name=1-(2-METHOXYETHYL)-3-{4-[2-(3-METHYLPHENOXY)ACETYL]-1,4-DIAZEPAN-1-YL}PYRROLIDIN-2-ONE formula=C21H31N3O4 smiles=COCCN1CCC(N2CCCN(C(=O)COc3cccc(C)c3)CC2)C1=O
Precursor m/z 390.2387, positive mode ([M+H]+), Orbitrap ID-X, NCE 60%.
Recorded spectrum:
56.0493 | 32 (C3H6N+) / 58.0649 | 49 (C3H8N+) / 70.0649 | 30 (C4H8N+) / 84.0805 | 26 (C5H10N+) / 88.0754 | 100 (C4H10NO+) / 99.0676 | 66 (C5H9NO+) / 121.0645 | 68 (C8H9O+) / 218.1174 | 35 (C13H16NO2+)
